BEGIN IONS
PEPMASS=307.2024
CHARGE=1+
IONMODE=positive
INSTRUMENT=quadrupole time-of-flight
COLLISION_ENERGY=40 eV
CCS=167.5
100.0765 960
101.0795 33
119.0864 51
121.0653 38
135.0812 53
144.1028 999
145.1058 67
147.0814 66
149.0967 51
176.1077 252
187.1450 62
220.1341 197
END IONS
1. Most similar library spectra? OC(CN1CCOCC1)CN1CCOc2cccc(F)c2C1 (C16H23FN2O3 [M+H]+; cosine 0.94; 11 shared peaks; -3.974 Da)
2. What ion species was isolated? [M+H]+
3. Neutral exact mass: 306.1943
4. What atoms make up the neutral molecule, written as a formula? C17H26N2O3
5. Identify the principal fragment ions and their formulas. 176.1077 C11H14NO+, 144.1028 C7H14NO2+, 100.0765 C5H10NO+
6. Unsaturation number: 6
7. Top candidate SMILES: Cc1ccc2c(c1)CN(CC(O)CN1CCOCC1)CCO2
